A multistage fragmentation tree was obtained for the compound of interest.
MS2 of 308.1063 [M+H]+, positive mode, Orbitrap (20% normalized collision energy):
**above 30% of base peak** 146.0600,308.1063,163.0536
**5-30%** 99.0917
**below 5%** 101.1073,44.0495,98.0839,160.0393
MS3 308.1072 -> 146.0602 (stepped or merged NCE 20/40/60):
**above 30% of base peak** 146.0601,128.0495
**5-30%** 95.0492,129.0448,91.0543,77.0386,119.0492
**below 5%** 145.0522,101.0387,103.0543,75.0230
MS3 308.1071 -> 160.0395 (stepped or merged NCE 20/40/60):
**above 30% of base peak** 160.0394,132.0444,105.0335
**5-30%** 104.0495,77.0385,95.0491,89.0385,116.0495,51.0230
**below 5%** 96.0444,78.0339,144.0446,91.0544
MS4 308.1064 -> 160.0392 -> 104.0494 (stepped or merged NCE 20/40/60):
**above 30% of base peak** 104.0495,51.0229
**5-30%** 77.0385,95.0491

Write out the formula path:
C14H18N3O3S+ -(C5H10N2O2S)-> C9H8NO+
Which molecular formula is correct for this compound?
C14H17N3O3S
Chemotaxonomic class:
Isoquinolines and derivatives / Isoquinolones and derivatives
Proposed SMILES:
O=c1[nH]ccc2c(S(=O)(=O)N3CCCNCC3)cccc12
Give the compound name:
Hydroxyfasudil
